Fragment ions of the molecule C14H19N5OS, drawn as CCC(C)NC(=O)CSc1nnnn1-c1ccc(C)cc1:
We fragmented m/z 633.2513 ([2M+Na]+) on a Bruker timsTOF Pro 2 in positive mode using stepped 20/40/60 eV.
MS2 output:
94.063	11	C4H9NNa+
169.054	15
300.115	14
328.121	100	C14H19N5NaOS+
Ion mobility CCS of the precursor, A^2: 258.5
